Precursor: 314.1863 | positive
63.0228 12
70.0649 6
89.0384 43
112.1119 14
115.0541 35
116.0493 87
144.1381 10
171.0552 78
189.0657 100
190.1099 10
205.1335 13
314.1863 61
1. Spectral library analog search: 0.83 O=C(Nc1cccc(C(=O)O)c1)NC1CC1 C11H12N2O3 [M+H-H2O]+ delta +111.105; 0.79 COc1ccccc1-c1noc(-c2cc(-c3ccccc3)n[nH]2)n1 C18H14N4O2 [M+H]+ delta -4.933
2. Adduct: [M+H]+
3. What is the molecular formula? C18H23N3O2
4. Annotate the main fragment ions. 189.0657 C10H9N2O2+; 171.0552 C10H7N2O+; 112.1119 C7H14N+
5. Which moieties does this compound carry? amide; methoxy; benzene ring; piperidine; pyrazole
6. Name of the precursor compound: 4-(2-METHOXYETHYL)-1-(3-PHENYL-1H-PYRAZOLE-5-CARBONYL)PIPERIDINE
7. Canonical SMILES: COCCC1CCN(C(=O)c2cc(-c3ccccc3)n[nH]2)CC1
8. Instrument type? Orbitrap ID-X, MSn scans merged into one pseudo-MS2
9. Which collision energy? stepped or merged NCE 20/30/40/45/60
